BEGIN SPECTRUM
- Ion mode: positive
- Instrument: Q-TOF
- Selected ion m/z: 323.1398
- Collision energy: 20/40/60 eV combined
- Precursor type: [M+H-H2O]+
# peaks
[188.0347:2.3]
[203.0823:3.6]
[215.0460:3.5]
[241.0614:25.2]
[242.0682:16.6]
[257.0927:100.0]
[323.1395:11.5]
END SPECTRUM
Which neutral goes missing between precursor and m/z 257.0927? C5H6. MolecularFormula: C19H20N2O4. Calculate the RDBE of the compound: 11. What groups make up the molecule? carboxylic acid; amide; benzene ring. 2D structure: CC(C)c1nc2cc(NC(=O)C3C4C=CC(C4)C3C(=O)O)ccc2o1.
